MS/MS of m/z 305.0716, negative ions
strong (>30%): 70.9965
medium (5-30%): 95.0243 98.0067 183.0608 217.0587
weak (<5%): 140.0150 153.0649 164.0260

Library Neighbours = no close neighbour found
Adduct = [M-H]-
Neutral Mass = 306.0787
Formula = C13H14N4O3S
Fragments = 183.0608 C8H11N2OS-; 98.0067 C4H4NS-; 95.0243 C4H3N2O-
Name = 6-[2-(4-methyl-1,3-thiazol-2-yl)morpholin-4-yl]pyrimidine-4-carboxylic acid
Smiles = Cc1csc(C2CN(c3cc(C(=O)O)ncn3)CCO2)n1
Instrument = Bruker timsTOF Pro 2
Collision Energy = 40 eV
Ccs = 182.0
